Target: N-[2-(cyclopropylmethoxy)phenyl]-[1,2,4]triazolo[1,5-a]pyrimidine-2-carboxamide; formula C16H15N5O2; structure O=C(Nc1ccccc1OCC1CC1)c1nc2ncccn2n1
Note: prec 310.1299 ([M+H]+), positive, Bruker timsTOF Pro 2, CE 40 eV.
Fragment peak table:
dominant (30-100%): 238.0731 [C12H8N5O+], 147.0307 [C6H3N4O+]
intermediate (5-30%): 121.0514 [C5H5N4+], 136.0399 [C7H6NO2+], 79.0300, 250.0728 [C13H8N5O+]
minor (0-5%): 108.0448 [C6H6NO+], 168.0562
